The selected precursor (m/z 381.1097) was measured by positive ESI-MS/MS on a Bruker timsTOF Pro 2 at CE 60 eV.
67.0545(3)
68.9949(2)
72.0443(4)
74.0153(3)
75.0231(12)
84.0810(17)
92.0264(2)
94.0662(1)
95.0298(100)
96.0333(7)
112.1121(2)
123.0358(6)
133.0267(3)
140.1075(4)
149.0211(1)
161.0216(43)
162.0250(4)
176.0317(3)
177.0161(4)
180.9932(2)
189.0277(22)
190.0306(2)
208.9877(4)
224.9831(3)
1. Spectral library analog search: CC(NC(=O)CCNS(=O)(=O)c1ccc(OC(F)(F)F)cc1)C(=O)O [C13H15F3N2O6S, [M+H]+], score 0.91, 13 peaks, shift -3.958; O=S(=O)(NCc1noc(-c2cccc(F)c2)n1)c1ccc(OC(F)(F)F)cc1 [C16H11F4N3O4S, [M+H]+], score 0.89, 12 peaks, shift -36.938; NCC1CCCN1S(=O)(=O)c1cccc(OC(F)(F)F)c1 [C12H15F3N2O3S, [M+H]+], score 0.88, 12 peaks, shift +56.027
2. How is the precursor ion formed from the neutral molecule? [M+H]+
3. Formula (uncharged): C15H19F3N2O4S
4. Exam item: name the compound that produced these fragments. N-ethyl-1-[4-(trifluoromethoxy)benzenesulfonamido]cyclopentane-1-carboxamide
5. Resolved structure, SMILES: C1CCCC1(NS(=O)(=O)c1ccc(OC(F)(F)F)cc1)C(=O)NCC
